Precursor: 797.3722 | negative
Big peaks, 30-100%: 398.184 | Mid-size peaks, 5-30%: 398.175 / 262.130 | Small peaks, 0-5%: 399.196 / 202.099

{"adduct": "[2M-H]-", "neutral_mass": "399.1907", "formula": "C20H25N5O4", "fragments": "398.184 C20H24N5O4-", "smiles": "COc1ccc(CNC(=O)NCc2c(C)nc3c(c2C)c(=O)[nH]n3C)cc1OC", "instrument": "Bruker timsTOF Pro 2", "collision_energy": "40 eV", "ccs": "268.2"}
